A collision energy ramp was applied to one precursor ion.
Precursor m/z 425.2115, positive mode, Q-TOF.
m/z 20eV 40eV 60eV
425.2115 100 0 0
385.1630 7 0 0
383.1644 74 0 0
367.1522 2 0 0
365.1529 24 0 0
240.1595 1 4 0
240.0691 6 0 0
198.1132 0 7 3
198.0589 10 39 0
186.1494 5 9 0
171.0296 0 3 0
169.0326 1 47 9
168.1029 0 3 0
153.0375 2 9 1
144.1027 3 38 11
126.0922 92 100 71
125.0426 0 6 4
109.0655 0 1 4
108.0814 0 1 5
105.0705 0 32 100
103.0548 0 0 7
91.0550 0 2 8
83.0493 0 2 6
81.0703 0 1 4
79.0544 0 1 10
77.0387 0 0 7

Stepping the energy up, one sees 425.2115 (C21H33N2O5S+) lose its lead to 105.0705 (C8H9+).
adduct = [M+H]+
fragments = 383.1644 C18H27N2O5S+; 365.1529 C18H25N2O4S+; 198.0589 C9H12NO2S+; 169.0326 C8H9O2S+; 144.1027 C7H14NO2+; 126.0922 C7H12NO+; 105.0705 C8H9+; 79.0544 C6H7+
formula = C21H32N2O5S
smiles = c1(S(=O)(=O)NCCC(=O)N2CCCC(CC(=O)OC(C)C)C2)cc(C)ccc1C
